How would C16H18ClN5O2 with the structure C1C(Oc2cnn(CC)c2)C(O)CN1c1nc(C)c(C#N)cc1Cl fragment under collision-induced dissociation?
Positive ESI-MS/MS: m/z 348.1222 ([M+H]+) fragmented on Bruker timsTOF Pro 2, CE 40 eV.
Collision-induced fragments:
moz: [236.059, 220.065, 218.048, 210.044, 208.065, 192.033, 191.037, 184.087, 183.079, 182.072, 180.033, 168.033, 167.049, 167.025, 156.069, 155.061, 151.007, 135.056, 113.072, 85.040]
RelativeIntensity: [2.7, 10.3, 100.0, 5.7, 9.4, 31.4, 7.1, 5.3, 9.9, 7.2, 48.3, 2.7, 2.5, 2.4, 4.9, 4.9, 3.1, 2.1, 12.8, 2.7]
label: ["C11H11ClN3O+", "C11H11ClN3+", "C11H9ClN3+", "C9H9ClN3O+", "C10H11ClN3+", "C9H7ClN3+", "C10H8ClN2+", "C11H10N3+", null, "C11H8N3+", "C8H7ClN3+", "C7H7ClN3+", null, null, null, null, "C7H4ClN2+", "C7H7N2O+", "C5H9N2O+", "C3H5N2O+"]
Ion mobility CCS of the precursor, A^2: 186.9
